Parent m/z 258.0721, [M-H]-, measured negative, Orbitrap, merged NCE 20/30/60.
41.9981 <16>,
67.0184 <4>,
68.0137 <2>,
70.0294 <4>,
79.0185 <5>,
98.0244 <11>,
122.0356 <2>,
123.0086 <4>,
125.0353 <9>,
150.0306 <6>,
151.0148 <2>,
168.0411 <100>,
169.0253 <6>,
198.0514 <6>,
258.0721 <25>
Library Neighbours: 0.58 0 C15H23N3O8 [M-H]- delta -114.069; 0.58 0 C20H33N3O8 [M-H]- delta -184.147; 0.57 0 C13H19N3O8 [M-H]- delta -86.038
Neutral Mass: 259.0804
Formula: C9H13N3O6
Precursor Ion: C9H12N3O6-
Fragments: 168.0411 C6H6N3O3-; 125.0353 C5H5N2O2-; 41.9981 CNO-
Diagnostic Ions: 41.9981 = cyanate
Name: Pyrazofurin
Smiles: NC(=O)c1n[nH]c(C2OC(CO)C(O)C2O)c1O
Reported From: Streptomyces candidus, Streptomyces sparsogenes
